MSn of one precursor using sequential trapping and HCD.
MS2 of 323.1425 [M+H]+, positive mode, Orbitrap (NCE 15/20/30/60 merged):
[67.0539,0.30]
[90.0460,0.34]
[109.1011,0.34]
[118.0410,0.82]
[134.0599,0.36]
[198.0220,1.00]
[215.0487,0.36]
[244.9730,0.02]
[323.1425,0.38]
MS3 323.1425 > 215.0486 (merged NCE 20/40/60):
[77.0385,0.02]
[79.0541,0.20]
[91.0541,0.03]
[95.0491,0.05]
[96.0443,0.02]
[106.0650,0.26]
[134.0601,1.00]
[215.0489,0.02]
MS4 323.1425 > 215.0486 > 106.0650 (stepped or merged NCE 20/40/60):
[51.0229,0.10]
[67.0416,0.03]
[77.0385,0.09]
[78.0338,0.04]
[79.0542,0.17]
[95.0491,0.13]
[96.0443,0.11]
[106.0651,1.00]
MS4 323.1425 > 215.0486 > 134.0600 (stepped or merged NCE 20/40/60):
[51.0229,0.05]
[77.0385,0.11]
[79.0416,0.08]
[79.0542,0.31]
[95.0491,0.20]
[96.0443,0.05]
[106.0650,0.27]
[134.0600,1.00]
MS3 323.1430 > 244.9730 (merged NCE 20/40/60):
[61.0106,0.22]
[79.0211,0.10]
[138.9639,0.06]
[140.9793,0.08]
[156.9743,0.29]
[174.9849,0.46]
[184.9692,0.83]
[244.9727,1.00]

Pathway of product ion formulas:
C16H23N2O3S+ -(C8H12)-> C8H11N2O3S+ -(CH3NO3S)-> C7H8N+
C16H23N2O3S+ -(C8H12)-> C8H11N2O3S+ -(H3NO2S)-> C8H8NO+
Question: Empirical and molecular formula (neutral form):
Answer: C16H22N2O3S
Question: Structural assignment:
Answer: c1ccc(C(=O)NC2CC23CCCCC3)cc1CS(N)(=O)=O
